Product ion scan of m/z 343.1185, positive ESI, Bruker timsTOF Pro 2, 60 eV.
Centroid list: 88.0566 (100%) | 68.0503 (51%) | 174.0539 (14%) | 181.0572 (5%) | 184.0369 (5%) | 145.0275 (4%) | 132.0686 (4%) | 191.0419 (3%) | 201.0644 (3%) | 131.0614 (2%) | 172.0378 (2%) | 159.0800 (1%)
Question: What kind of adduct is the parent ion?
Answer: [M+H]+
Question: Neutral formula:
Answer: C15H14F4N4O
Question: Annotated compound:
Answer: (2R,4S)-4-fluoro-N-{1-[4-(trifluoromethyl)phenyl]-1H-pyrazol-4-yl}pyrrolidine-2-carboxamide
Question: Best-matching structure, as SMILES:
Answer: O=C(Nc1cnn(-c2ccc(C(F)(F)F)cc2)c1)C1CC(F)CN1
